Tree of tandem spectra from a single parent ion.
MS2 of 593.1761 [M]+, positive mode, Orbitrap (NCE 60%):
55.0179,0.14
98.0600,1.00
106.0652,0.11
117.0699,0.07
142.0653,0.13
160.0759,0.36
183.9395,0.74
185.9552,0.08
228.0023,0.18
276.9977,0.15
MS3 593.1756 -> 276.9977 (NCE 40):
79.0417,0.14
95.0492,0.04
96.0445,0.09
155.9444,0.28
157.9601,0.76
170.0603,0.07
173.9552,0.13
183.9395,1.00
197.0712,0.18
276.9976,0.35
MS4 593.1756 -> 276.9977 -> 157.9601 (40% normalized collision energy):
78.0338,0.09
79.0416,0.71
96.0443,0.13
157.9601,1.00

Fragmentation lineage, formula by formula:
C30H34BrN4O4+ -(C18H24N2O3)-> C12H10BrN2O+ -(C7H5NO)-> C5H5BrN+
Formula: C30H34BrN4O4+
Smiles: CCC[n+]1cc(Br)cc(C(=O)N(CCC(=O)NCCOC(=O)N2CCc3ccccc3C2)c2ccccc2)c1
